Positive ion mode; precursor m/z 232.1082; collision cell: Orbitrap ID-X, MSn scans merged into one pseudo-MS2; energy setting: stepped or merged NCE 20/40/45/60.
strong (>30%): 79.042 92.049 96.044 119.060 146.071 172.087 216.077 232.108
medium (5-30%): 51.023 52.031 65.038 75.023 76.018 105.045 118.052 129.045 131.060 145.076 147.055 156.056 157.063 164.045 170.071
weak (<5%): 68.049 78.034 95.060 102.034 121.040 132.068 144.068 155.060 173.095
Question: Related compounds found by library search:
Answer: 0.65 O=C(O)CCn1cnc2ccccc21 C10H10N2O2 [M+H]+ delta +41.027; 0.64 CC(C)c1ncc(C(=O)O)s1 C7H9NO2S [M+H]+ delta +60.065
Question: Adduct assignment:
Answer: [M+H]+
Question: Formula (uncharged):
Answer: C12H13N3O2
Question: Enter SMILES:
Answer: O=C(O)c1cc(C(C)C)n(-c2ccncc2)n1
Question: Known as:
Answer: 5-(propan-2-yl)-1-(pyridin-4-yl)-1H-pyrazole-3-carboxylic acid
